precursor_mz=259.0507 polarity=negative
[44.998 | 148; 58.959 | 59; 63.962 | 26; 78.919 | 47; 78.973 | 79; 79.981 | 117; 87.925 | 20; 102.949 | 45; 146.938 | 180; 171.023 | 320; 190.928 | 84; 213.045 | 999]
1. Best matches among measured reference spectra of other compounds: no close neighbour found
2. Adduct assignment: [M+HCOO]-
3. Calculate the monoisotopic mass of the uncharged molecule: 214.0524
4. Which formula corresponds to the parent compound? C7H10N4O2S
5. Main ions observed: 213.045 C7H9N4O2S-
6. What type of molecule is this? Benzene and substituted derivatives / Benzenesulfonamides
7. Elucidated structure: NC(N)=NS(=O)(=O)c1ccc(N)cc1
8. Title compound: sulfaguanidine
9. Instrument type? Orbitrap ID-X
10. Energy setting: stepped or merged NCE 15/20/60
